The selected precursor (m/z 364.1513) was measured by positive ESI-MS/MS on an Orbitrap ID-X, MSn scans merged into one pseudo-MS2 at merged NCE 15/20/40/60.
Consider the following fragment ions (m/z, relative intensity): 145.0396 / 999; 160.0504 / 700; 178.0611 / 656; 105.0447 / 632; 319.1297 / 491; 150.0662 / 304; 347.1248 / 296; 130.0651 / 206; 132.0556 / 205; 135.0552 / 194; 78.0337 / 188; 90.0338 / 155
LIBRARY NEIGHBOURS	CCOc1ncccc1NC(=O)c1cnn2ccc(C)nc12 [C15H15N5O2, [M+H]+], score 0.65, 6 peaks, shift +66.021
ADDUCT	[M+H]+
FORMULA	C18H17N7O2
FRAGMENTS	347.1248 C18H15N6O2+; 319.1297 C17H15N6O+; 145.0396 C8H5N2O+
SMILES	n1(-c2cccc(C(=O)N3Cc4ccccc4CC3C(N)=O)c2)nnnc1N
